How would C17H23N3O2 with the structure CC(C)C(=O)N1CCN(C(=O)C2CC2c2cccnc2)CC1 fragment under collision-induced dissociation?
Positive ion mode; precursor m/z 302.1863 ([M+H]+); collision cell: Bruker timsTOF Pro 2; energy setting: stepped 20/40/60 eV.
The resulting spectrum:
pico 87.092 intens. 24 C4H11N2+
pico 91.054 intens. 21 C7H7+
pico 117.058 intens. 21 C8H7N+
pico 118.065 intens. 67 C8H8N+
pico 128.050 intens. 3 C9H6N+
pico 146.060 intens. 54 C9H8NO+
pico 157.134 intens. 13 C8H17N2O+
pico 232.145 intens. 68 C13H18N3O+
pico 302.187 intens. 100 C17H24N3O2+
